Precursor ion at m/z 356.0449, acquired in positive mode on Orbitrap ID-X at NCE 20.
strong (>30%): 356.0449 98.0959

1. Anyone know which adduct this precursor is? [M+H]+
2. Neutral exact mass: 355.0378
3. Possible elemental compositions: C16H15Cl2NO4 (-0.5 ppm), C11H15Cl2F4NO3 (+3.1 ppm), C12H7F2N5O6 (+3.3 ppm); 63 CHNOPSFCl formulas within 5 ppm
4. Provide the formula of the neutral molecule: C16H15Cl2NO4
5. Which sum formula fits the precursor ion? C16H16Cl2NO4+
6. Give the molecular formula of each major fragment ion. 98.0959 C6H12N+
7. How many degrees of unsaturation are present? 9
8. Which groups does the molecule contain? ester; tertiary amine; benzene ring; piperidine; aryl chloride
9. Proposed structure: CN1CCC(OC(=O)c2cc3cc(Cl)cc(Cl)c3oc2=O)CC1
